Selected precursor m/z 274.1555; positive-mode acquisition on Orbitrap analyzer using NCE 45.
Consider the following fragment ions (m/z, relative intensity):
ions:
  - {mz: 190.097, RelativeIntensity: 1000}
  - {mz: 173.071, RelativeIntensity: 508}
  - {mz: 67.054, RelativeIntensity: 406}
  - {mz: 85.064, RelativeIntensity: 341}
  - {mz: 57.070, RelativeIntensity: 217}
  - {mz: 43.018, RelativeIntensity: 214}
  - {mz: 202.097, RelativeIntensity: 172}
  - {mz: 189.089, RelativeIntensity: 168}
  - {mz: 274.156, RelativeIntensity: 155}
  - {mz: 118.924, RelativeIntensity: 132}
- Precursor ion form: [M+H]+
- What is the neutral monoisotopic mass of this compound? 273.1477
- Formula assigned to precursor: C15H20N3O2+
- Determine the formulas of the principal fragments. 190.097 C10H12N3O+, 173.071 C10H9N2O+, 85.064 C5H9O+, 67.054 C5H7+, 57.070 C4H9+
- Annotation, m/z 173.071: C10H9N2O+
- Loss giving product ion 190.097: C5H8O
- Identify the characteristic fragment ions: 57.070 = butyl cation
- Based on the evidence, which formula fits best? C15H19N3O2
- How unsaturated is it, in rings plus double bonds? 8
- Functional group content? methoxy; benzene ring
- In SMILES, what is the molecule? COc1ccc2nc(NCC3CCCO3)c(C)nc2c1
